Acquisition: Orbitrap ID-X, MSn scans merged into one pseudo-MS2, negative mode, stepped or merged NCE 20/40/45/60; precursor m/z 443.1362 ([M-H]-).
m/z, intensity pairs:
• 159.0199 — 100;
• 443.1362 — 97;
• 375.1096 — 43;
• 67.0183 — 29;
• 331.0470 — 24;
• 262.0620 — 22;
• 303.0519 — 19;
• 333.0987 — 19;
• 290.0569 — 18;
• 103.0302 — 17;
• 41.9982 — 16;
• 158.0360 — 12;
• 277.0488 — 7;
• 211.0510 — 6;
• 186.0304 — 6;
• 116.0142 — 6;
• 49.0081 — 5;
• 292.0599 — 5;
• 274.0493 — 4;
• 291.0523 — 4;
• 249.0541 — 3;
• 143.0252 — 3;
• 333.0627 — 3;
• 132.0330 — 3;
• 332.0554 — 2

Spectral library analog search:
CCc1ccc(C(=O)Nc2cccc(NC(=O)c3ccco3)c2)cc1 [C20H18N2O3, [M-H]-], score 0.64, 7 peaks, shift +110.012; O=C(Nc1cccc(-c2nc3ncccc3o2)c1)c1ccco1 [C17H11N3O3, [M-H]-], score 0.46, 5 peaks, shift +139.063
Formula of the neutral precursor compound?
C24H20N4O5
Assign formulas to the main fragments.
375.1096 C20H15N4O4-; 159.0199 C8H3N2O2-; 67.0183 C4H3O-
Substance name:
N-{3-[3-(3-OXO-4-PROPYL-3,4-DIHYDRO-2H-1,4-BENZOXAZIN-6-YL)-1,2,4-OXADIAZOL-5-YL]PHENYL}FURAN-2-CARBOXAMIDE
Which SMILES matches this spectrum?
CCCN1C(=O)COc2ccc(-c3noc(-c4cccc(NC(=O)c5ccco5)c4)n3)cc21
